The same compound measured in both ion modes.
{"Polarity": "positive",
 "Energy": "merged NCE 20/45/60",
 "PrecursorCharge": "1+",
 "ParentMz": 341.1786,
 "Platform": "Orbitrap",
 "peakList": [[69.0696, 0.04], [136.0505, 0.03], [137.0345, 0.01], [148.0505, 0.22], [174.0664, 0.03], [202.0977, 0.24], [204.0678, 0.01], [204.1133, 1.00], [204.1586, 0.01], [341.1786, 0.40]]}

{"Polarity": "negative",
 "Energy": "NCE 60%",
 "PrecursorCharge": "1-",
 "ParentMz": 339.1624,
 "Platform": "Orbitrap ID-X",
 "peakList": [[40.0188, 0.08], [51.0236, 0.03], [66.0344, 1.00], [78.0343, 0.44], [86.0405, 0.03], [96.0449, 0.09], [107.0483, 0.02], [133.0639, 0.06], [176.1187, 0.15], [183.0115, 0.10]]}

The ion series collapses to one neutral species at 340.1713 from 341.1786 as [M+H]+, 340.1697 from 339.1624 as [M-H]-.
{"formula": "C16H22F2N4O2", "fragments": "from the [M-H]- precursor, 176.1187 C10H14N3-; 96.0449 C5H6NO-; 78.0343 C5H4N-; 66.0344 C4H4N-; 40.0188 C2H2N-", "smiles": "O=C(Nc1ccc(N2CCCCC2)nc1)N1CCOCC(F)(F)C1"}
